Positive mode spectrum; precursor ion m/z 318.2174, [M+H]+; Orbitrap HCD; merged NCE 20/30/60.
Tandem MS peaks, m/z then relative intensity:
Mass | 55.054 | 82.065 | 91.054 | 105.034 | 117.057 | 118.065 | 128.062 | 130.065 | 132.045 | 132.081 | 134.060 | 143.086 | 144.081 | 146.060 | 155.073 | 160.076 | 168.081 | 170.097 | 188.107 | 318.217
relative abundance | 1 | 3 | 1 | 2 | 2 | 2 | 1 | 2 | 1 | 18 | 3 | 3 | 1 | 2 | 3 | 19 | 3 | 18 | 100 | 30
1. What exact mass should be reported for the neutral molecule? 317.2103
2. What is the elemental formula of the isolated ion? C18H28N3O2+
3. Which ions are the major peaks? 188.107 C12H14NO+; 170.097 C12H12N+; 160.076 C10H10NO+
4. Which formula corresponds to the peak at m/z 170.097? C12H12N+
5. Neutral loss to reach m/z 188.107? C6H14N2O
6. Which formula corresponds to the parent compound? C18H27N3O2
7. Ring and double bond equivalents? 7
8. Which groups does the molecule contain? amide; tertiary amine; aniline nitrogen; benzene ring; piperidine; morpholine
9. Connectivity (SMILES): CN1CCOC(CNC(=O)c2ccccc2N2CCCCC2)C1
